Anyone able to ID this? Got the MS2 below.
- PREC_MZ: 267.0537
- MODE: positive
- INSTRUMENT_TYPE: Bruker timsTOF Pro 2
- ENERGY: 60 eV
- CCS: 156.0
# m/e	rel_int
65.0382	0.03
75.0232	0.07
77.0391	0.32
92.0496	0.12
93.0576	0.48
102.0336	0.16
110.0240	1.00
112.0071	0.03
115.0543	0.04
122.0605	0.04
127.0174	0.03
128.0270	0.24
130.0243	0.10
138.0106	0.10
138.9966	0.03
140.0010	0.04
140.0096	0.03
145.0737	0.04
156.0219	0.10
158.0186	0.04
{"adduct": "[M+H]+", "formula": "C12H11ClN2O3", "groups": "amide; phenol; benzene ring; aryl chloride", "smiles": "Cc1cc(C(=O)Nc2cc(Cl)cc(C)c2O)no1"}
